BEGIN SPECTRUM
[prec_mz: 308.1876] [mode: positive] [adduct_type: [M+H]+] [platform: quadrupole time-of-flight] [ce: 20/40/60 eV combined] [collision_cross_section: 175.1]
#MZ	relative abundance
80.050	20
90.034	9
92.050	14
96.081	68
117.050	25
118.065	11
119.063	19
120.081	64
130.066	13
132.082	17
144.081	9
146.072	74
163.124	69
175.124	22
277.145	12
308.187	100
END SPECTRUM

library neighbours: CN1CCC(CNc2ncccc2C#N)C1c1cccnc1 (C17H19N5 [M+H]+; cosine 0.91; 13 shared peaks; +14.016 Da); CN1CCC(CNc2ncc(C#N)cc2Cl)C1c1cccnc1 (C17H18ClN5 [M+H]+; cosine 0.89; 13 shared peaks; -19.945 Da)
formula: C18H21N5
groups: tertiary amine; nitrile; pyridine; pyrrolidine
smiles: Cc1ccc(C#N)c(NCC2CCN(C)C2c2cccnc2)n1
